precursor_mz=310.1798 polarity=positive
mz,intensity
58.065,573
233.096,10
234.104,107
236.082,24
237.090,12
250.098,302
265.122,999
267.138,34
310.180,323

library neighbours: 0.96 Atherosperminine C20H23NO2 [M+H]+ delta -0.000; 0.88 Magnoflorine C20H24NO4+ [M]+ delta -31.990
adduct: [M]+
formula: C20H24NO2+
precursor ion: C20H24NO2+
fragments: 267.138 C18H19O2+; 265.122 C18H17O2+; 250.098 C17H14O2+; 234.104 C17H14O+; 58.065 C3H8N+
neutral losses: C2H7N (dimethylamine or ethylamine) to 265.122
class: Aporphines
name: N-Methylnuciferine
smiles: [N+]1(C)(C)CCc2cc(OC)c(OC)c3c2C1Cc1ccccc1-3
instrument: Orbitrap ID-X
collision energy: NCE 30
